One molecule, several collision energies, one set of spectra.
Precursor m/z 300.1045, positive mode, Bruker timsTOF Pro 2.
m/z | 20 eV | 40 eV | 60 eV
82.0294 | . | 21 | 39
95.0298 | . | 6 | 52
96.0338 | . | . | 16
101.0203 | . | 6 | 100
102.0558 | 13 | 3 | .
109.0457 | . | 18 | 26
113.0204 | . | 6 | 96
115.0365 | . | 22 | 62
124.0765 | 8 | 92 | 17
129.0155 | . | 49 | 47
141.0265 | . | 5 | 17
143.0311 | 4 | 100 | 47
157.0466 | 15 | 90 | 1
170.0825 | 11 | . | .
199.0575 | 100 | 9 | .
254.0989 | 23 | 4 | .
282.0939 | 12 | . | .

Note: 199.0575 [C10H9F2O2+] is the top peak at low CE, replaced by 101.0203 [C5H3F2+] once the energy is high.
- What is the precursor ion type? [M+H]+
- Formula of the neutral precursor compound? C14H15F2NO4
- SMILES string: O=C(CCCOc1ccc(F)cc1F)NC1(C(=O)O)CC1
